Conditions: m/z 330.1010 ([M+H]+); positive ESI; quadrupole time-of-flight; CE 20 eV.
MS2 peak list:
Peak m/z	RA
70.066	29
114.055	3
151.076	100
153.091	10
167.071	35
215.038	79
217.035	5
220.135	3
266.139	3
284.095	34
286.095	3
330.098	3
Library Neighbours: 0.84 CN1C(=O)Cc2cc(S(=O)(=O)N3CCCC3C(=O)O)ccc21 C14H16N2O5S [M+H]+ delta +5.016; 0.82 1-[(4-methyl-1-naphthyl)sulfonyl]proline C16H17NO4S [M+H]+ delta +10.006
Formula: C14H19NO6S
Fragments: 284.095 C13H18NO4S+, 215.038 C9H11O4S+, 151.076 C9H11O2+
Neutral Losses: CH2O2 (formic acid (or H2O + CO)) to 284.095
Rdbe: 6
Smiles: COc1cc(C)c(S(=O)(=O)N2CCCC2C(=O)O)cc1OC
Name: 1-(4,5-dimethoxy-2-methylbenzenesulfonyl)pyrrolidine-2-carboxylic acid
